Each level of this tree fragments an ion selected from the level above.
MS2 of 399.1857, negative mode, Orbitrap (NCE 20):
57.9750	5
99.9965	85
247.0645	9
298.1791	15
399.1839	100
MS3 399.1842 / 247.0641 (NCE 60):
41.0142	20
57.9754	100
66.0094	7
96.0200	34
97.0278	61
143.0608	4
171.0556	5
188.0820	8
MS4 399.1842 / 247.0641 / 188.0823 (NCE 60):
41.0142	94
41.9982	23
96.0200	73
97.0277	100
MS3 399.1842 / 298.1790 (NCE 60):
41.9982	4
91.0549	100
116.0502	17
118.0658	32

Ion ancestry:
C21H27N4O2S-, minus C2H3N3S gives C19H24NO2-
- Ion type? [M-H]-
- Which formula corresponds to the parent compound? C21H28N4O2S
- SMILES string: CC(C)C1CCC(C(=O)NC(Cc2ccccc2)C(=O)Nc2nncs2)CC1
